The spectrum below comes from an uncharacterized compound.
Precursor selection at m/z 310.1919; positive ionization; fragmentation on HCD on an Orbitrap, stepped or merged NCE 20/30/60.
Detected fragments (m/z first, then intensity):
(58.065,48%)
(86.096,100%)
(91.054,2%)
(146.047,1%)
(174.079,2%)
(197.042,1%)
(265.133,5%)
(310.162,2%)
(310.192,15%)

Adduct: [M+H]+
Neutral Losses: C2H7N (dimethylamine or ethylamine) to 265.133
Formula: C19H23N3O
Smiles: CN(C)CCCOc1nn(Cc2ccccc2)c2ccccc12
Name: Benzydamine
